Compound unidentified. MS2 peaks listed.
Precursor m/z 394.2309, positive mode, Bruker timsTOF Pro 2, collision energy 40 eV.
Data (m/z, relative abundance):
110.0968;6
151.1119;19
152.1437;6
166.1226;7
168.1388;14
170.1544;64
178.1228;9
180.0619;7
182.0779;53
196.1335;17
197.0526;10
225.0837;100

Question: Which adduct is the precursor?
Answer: [M+H]+
Question: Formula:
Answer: C21H29F2N3O2
Question: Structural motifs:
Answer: aniline nitrogen; urea; benzene ring; piperidine; pyrrolidine; aryl fluoride
Question: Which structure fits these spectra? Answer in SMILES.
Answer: O=C(NC1CCN(c2c(F)cccc2F)C1)N1CCCC(C2CCCCO2)C1
